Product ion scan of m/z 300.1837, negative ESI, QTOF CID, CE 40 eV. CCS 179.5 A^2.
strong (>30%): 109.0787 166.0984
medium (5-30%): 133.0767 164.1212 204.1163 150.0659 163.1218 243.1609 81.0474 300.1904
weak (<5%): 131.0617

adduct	[M-H]-
neutral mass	301.1903
precursor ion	C16H22N5O-
formula	C16H23N5O
rdbe	8
smiles	CC(C)c1cc(C(=O)N(C)CC2CCc3nccn3C2)n[nH]1
